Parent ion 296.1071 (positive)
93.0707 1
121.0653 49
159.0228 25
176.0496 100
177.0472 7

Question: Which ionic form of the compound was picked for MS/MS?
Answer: [M+H]+
Question: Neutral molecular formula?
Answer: C13H17N3O3S
Question: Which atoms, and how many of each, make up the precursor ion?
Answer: C13H18N3O3S+
Question: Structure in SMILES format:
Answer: Cc1nc(S(=O)(=O)NC(C)c2cccc(O)c2)cn1C
Question: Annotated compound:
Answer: N-[(1R)-1-(3-hydroxyphenyl)ethyl]-1,2-dimethyl-1H-imidazole-4-sulfonamide
Question: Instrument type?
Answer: Bruker timsTOF Pro 2
Question: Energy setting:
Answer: 20 eV
Question: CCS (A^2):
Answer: 162.5
